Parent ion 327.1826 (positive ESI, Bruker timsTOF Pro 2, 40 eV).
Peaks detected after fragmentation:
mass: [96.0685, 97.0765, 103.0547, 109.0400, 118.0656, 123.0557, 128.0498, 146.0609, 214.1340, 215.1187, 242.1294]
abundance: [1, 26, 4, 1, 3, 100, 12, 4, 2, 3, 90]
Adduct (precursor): [M+H]+
Q: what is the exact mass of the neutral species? 326.1743
What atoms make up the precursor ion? C18H23N4O2+
Fragmentation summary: 242.1294 C14H16N3O+, 215.1187 C13H15N2O+, 146.0609 C9H8NO+, 128.0498 C9H6N+, 123.0557 C6H7N2O+, 118.0656 C8H8N+, 103.0547 C8H7+, 97.0765 C5H9N2+
Determine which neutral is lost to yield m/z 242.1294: C4H7NO
Suggest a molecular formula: C18H22N4O2
Q: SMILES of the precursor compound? Cc1cc(C(=O)NC(Cc2ccccc2)C(=O)NC2CC2)n(C)n1
